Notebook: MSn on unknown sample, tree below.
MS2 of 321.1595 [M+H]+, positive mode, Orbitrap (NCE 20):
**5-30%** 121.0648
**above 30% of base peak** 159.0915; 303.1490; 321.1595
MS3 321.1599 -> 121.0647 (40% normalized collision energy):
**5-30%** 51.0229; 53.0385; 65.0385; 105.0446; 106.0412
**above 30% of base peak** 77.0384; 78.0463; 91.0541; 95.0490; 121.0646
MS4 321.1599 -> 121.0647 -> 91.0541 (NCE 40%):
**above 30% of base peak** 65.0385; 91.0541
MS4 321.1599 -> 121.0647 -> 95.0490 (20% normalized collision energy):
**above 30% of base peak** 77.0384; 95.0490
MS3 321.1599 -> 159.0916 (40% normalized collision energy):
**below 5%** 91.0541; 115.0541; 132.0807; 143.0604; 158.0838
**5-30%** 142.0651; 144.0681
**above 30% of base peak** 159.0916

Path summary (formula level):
C20H21N2O2+ -(C12H12N2O)-> C8H9O+ -(CH2O)-> C7H7+
C20H21N2O2+ -(C12H12N2O)-> C8H9O+ -(C2H2)-> C6H7O+
C20H21N2O2+ -(C10H10O2)-> C10H11N2+
Formula: C20H20N2O2
Smiles: COc1ccc(CCC(=O)Nc2cccc3ccc(C)nc23)cc1
